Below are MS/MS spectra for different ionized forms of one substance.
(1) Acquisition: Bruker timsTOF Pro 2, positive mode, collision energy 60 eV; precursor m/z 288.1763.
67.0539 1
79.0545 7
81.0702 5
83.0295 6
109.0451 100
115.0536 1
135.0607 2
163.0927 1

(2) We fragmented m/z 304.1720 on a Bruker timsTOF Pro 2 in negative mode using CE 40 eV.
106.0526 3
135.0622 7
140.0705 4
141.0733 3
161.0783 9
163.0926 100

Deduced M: 305.1796 from 288.1763 as [M+H-H2O]+, 305.1793 from 304.1720 as [M-H]-.
1. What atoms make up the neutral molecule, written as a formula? C18H24FNO2
2. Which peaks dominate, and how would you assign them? from the [M+H-H2O]+ precursor, 109.0451 C7H6F+; 81.0702 C6H9+; 79.0545 C6H7+
3. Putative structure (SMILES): O=C(NCC1CCCC1O)C1(c2cccc(F)c2)CCCC1
4. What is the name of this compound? 1-(3-fluorophenyl)-N-[(2-hydroxycyclopentyl)methyl]cyclopentane-1-carboxamide
